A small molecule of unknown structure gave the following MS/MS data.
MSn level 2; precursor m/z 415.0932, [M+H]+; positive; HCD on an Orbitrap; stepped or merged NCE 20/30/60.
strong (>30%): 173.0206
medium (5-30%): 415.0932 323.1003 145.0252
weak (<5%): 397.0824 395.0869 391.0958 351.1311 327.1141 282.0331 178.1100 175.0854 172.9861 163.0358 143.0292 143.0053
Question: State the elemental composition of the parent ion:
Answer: C18H18F3N2O4S+
Question: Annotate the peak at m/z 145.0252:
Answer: C7H4F3+
Question: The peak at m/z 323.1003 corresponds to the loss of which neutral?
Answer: C2H4O2S
Question: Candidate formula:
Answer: C18H17F3N2O4S
Question: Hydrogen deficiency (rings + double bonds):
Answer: 10
Question: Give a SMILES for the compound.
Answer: COc1ccc(N2CCCS2(=O)=O)cc1NC(=O)c1cccc(C(F)(F)F)c1
